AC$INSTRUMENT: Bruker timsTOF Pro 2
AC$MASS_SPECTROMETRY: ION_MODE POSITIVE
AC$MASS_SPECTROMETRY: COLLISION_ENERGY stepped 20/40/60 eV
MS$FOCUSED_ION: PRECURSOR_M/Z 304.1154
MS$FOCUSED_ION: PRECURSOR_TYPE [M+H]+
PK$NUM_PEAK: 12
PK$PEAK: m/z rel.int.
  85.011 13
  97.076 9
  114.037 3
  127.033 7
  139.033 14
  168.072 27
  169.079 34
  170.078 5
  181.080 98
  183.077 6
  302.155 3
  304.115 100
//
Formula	C12H21N3O2S2
Smiles	CCCS(=O)(=O)NCCc1csc(N2CCCC2)n1
